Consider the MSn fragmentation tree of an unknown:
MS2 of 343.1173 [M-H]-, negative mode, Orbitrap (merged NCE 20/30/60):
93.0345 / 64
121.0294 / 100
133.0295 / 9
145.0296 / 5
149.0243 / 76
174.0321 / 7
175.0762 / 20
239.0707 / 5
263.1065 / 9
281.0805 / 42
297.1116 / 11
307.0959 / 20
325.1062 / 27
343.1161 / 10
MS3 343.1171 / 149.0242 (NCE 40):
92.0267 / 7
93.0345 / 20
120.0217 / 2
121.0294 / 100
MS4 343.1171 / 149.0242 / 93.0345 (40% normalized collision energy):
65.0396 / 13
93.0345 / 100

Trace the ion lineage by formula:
C19H19O6-, minus C11H14O3 gives C8H5O3-, minus C2O2 gives C6H5O-
Predicted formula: C19H20O6. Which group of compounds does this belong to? Tetralins. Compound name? Elmycin A. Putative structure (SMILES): CC1CC(=O)C2=C(C1)CC(O)C1(O)C2C(=O)c2cccc(O)c2C1O.
